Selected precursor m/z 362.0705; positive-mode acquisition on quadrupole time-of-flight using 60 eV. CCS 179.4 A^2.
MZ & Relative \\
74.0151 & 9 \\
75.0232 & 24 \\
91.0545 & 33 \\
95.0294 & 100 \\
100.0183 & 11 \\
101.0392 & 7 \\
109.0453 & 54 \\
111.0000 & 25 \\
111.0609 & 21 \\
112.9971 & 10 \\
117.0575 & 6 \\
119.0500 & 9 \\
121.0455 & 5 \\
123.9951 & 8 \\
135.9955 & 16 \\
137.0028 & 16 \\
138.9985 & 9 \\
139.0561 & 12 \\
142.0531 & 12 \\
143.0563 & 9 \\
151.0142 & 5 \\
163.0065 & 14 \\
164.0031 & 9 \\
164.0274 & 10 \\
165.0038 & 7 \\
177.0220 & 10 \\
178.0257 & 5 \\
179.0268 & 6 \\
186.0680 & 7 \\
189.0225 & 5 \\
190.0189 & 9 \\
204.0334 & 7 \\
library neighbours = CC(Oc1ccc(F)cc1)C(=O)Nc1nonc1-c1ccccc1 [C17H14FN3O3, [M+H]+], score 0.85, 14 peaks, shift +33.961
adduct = [M+H]+
neutral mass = 361.0629
formula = C17H13ClFN3O3
fragments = 111.0000 C6H4Cl+, 109.0453 C7H6F+, 95.0294 C6H4F+, 91.0545 C7H7+, 75.0232 C6H3+
groups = amide; benzene ring; aryl fluoride; aryl chloride
smiles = CC(Oc1ccc(F)cc1)C(=O)Nc1nonc1-c1ccc(Cl)cc1
